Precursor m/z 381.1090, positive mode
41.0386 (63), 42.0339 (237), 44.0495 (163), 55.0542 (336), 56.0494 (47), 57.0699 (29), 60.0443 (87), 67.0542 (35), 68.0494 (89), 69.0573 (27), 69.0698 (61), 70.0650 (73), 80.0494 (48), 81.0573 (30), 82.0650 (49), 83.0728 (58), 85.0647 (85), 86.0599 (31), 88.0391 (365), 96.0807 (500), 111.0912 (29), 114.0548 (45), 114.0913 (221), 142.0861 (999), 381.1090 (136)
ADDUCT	[M+H]+
FORMULA	C15H19F3N2O4S
FRAGMENTS	142.0861 C7H12NO2+, 96.0807 C6H10N+, 88.0391 C3H6NO2+
SMILES	Cc1cc(C(F)(F)F)ccc1S(=O)(=O)NC1CCN(CC(=O)O)CC1
INSTRUMENT	Orbitrap ID-X, MSn scans merged into one pseudo-MS2
COLLISION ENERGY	merged NCE 20/30/40/60
